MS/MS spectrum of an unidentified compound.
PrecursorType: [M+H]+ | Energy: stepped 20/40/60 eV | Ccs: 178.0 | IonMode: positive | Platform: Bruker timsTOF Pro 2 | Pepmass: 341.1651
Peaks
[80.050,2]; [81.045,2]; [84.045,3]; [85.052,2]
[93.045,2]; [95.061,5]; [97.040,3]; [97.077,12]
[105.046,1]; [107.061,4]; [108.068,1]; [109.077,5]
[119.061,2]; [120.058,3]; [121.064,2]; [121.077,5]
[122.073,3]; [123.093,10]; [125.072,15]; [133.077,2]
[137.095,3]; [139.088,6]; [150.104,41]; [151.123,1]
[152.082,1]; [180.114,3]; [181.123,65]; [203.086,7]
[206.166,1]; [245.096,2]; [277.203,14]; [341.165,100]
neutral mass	340.1569
precursor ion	C15H25N4O3S+
fragments	203.086 C8H15N2O2S+; 150.104 C8H12N3+; 139.088 C7H11N2O+; 125.072 C6H9N2O+; 123.093 C7H11N2+; 109.077 C6H9N2+; 97.077 C5H9N2+; 95.061 C5H7N2+
formula	C15H24N4O3S
rdbe	6
groups	nitrile, sulfonamide, morpholine, pyrazole
smiles	C(CC(C)(C)C#N)S(=O)(=O)N1CCOC(c2cnn(CC)c2)C1
